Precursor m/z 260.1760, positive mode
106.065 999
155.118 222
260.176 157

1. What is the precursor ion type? [M+H]+
2. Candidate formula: C15H21N3O
3. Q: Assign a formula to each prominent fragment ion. 155.118 C8H15N2O+, 106.065 C7H8N+
4. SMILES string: O=C(NCCc1ccncc1)N1CC(CC2CC2)C1
5. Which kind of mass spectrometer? Orbitrap ID-X
6. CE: 15% (normalized)
